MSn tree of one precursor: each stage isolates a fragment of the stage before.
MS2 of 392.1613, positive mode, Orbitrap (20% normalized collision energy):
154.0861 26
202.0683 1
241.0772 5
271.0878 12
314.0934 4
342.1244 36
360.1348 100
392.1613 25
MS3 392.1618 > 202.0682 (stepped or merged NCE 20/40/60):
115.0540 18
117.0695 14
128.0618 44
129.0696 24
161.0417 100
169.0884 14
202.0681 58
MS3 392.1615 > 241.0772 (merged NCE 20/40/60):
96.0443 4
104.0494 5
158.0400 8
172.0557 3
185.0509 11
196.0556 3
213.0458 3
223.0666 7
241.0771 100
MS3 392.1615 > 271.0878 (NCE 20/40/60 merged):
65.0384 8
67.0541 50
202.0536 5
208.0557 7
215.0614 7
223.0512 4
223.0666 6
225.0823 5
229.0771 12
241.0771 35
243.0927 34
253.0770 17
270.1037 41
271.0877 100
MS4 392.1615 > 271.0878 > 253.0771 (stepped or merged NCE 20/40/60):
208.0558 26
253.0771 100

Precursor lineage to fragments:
C19H23FN3O5+ -(C5H13NO4)-> C14H10FN2O+
C19H23FN3O5+ -(C4H11NO3)-> C15H12FN2O2+ -(H2O)-> C15H10FN2O+
{"adduct": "[M+H]+", "formula": "C19H22FN3O5", "smiles": "CCOC(=O)N1CCC(Nc2c(C(=O)OC)c(=O)[nH]c3ccc(F)cc23)CC1", "name": "METHYL 4-{[1-(ETHOXYCARBONYL)PIPERIDIN-4-YL]AMINO}-6-FLUORO-2-OXO-1,2-DIHYDROQUINOLINE-3-CARBOXYLATE"}
